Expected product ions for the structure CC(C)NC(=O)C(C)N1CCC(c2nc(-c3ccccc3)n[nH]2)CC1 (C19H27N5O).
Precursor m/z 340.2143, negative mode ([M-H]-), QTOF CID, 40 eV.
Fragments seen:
157.066 (0.03); 170.072 (0.44); 183.080 (0.05); 184.088 (0.04); 196.088 (0.03); 225.115 (0.12); 227.130 (1.00); 253.146 (0.52)
255.161 (0.04); 340.214 (0.84)
Ion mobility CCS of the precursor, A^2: 200.0
